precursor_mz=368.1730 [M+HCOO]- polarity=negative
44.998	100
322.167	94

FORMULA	C18H21N5O
PRECURSOR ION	C19H22N5O3-
FRAGMENTS	322.167 C18H20N5O-
RDBE	11
SMILES	c1cc(CNc2ccc(CNc3ncn[nH]3)cc2)ccc1OCC
NAME	N-{4-[(4-ethoxybenzyl)amino]benzyl}-1H-1,2,4-triazol-5-amine
INSTRUMENT	Orbitrap ID-X
COLLISION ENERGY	NCE 15
